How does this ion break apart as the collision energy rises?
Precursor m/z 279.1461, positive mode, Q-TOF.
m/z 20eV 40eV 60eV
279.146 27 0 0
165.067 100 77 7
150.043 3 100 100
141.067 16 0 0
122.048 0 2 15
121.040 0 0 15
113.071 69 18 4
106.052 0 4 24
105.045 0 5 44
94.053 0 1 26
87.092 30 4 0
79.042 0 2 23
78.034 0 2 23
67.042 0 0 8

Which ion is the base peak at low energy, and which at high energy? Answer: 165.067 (C8H9N2O2+) and 150.043 (C7H6N2O2+), respectively.
{"adduct": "[M+H]+", "formula": "C13H18N4O3", "name": "N-(2-methoxy-5-methylpyridin-3-yl)-2-methyl-3-oxopiperazine-1-carboxamide", "smiles": "O=C(Nc1cc(C)cnc1OC)N1CCNC(=O)C1C"}
